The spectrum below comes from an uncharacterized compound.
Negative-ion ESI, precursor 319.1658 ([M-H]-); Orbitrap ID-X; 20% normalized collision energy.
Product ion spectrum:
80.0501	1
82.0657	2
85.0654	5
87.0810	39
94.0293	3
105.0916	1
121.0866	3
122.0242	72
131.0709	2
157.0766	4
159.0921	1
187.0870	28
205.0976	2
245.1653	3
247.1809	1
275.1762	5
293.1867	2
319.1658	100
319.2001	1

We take [M-H]-, so the intact neutral weighs 319.1658 + 1.0073 = 320.1731 Da.
Only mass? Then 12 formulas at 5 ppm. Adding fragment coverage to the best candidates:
C11H25N6O3P +1.6 ppm, 75%
C17H24N2O4 -1.7 ppm, 96%
C10H21FN8O3 +3.2 ppm, 92%
With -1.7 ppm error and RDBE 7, C17H24N2O4 fits the fragments better than the alternatives.
Observed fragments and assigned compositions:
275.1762 C16H23N2O2-, loss of carbon dioxide (CO2)
187.0870 C11H11N2O-, loss of C6H12O3
122.0242 C6H4NO2-, loss of C11H19NO2
87.0810 C5H11O-, loss of C12H12N2O3
85.0654 C5H9O-, loss of C12H14N2O3
Candidate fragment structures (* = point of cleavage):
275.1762 *c1ccc(C(=O)N2CCC(OCCC(C)C)CC2)nc1
187.0870 *c1ccc(C(=O)N2CCC(*)CC2)nc1
122.0242 *c1ccc(C(=O)O)cn1
87.0810 *OCCC(C)C
The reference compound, CC(C)CCOC1CCN(C(=O)c2ccc(C(=O)O)cn2)CC1, has the formula C17H24N2O4.
